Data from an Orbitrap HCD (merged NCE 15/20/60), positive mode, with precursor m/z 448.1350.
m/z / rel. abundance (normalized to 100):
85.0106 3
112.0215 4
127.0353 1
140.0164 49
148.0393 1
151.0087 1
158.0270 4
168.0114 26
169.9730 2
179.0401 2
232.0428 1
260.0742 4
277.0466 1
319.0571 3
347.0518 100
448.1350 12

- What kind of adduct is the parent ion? [M+H]+
- Base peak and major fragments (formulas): 347.0518 C16H15N2O3S2+, 158.0270 C6H8NO2S+, 140.0164 C6H6NOS+
- Looking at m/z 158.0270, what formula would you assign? C6H8NO2S+
- Best-fit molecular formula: C21H25N3O4S2
- Moieties: amide; thioether; benzene ring; pyrimidine
- Annotated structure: CCOc1ccc(-n2c(SCC(=O)NCC3CCCO3)nc3c(c2=O)SCC3)cc1
